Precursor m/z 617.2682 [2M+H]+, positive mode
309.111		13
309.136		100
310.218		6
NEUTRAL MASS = 308.1292
FORMULA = C16H21ClN2O2
INSTRUMENT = Bruker timsTOF Pro 2
COLLISION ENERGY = 20 eV
CCS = 235.1
